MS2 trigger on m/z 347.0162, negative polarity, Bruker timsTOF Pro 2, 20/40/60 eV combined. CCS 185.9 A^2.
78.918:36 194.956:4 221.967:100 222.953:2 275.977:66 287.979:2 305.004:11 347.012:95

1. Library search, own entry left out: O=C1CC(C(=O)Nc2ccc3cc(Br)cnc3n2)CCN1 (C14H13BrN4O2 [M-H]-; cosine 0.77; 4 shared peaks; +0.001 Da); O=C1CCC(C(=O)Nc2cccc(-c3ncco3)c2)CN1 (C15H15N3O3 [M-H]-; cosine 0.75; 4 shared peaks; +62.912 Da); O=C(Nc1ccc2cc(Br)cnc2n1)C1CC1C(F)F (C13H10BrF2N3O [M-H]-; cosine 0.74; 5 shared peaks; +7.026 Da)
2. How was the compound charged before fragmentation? [M-H]-
3. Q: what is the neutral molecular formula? C14H13BrN4O2
4. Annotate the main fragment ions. 305.004 C12H10BrN4O-, 275.977 C11H7BrN3O-, 221.967 C8H5BrN3-, 78.918 Br-
5. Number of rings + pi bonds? 10
6. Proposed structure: CC(=O)N1CC(C(=O)Nc2ccc3cc(Br)cnc3n2)C1
